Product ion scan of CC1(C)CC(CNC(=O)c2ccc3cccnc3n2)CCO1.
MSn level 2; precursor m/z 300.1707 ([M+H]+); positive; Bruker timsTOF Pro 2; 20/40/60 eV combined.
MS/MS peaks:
#Product m/z;RelativeIntensity [%];annotation
300.171;100.0;C17H22N3O2+
129.046;83.5;C8H5N2+
186.067;30.3;C10H8N3O+
174.067;25.8;C9H8N3O+
282.161;15.7;C17H20N3O+
109.102;13.2;C8H13+
126.129;9.9;C8H16N+
102.035;9.8;
CCS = 174.4
